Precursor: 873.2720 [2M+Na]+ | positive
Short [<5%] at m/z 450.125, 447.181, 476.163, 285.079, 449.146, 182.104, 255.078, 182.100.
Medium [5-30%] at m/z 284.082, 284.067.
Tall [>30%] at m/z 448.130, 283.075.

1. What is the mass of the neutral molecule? 425.1409
2. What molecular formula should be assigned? C22H23N3O4S
3. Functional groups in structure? amide; sulfonamide; benzene ring
4. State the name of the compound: 2-{1-[3-(dimethylsulfamoyl)phenyl]-N-methylformamido}-N-(naphthalen-1-yl)acetamide
5. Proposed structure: CN(CC(=O)Nc1cccc2ccccc12)C(=O)c1cccc(S(=O)(=O)N(C)C)c1
6. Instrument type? Bruker timsTOF Pro 2
7. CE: 40 eV
8. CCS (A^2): 275.7
